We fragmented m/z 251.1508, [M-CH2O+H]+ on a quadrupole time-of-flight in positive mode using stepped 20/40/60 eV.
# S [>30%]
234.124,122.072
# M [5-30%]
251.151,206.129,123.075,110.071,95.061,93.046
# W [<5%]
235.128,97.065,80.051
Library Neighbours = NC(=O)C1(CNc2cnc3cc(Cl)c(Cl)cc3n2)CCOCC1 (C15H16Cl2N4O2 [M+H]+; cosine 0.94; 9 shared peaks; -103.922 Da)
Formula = C13H20N4O3
Smiles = CCOc1cc(NCC2(C(N)=O)CCOCC2)ncn1
